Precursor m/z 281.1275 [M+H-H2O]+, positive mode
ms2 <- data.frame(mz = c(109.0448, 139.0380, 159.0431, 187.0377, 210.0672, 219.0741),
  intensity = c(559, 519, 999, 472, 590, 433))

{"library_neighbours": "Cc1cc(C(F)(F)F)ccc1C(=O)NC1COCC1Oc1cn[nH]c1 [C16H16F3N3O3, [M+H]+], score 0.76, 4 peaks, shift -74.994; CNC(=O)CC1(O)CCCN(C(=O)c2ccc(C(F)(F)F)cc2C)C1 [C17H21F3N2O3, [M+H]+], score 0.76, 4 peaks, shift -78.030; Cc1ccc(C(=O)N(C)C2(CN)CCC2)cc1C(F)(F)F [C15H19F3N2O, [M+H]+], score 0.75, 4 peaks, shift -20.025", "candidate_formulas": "C10H15FN8O2 (+2.0 ppm), C15H17F3N2O (+5.0 ppm), C11H24Cl2N4O (-6.5 ppm); 32 CHNOPSFCl formulas within 10 ppm", "formula": "C15H17F3N2O", "fragments": "159.0431 C8H6F3+; 139.0380 C8H5F2+", "name": "1-{2-[4-methyl-3-(trifluoromethyl)benzoyl]-2-azabicyclo[2.1.1]hexan-1-yl}methanamine", "smiles": "Cc1ccc(C(=O)N2CC3CC2(CN)C3)cc1C(F)(F)F", "instrument": "Bruker timsTOF Pro 2", "collision_energy": "60 eV", "ccs": "160.2"}
